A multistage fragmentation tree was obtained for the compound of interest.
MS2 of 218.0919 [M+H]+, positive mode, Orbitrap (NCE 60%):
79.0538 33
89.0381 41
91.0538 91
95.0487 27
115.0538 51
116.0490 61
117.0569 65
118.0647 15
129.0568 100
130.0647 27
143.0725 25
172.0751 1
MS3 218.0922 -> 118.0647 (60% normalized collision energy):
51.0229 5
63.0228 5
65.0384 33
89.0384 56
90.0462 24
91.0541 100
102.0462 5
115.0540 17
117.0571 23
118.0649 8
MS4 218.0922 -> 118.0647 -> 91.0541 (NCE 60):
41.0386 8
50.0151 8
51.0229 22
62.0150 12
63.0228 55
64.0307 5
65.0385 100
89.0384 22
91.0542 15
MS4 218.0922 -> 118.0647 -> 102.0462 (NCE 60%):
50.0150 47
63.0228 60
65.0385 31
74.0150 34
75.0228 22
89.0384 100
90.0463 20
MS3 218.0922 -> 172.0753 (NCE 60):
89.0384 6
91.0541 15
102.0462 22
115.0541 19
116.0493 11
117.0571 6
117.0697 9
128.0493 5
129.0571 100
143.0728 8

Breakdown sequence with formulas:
C11H12N3O2+ -(H2N2O)-> C11H10NO+
Question: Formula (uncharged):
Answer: C11H11N3O2
Question: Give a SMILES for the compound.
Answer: CCc1ccc(-n2cc(C(=O)O)nn2)cc1
